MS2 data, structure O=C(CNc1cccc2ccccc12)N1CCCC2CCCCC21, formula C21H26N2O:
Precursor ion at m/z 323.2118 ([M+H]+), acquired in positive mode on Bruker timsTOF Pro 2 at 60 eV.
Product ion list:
156.0814 | 31 <C11H10N+>
155.0726 | 8 <C11H9N+>
154.0657 | 8 <C11H8N+>
143.0731 | 4 <C10H9N+>
140.1440 | 5 <C9H18N+>
129.0703 | 100 <C10H9+>
128.0626 | 55 <C10H8+>
127.0547 | 16 <C10H7+>
81.0703 | 11 <C6H9+>
79.0547 | 2 <C6H7+>
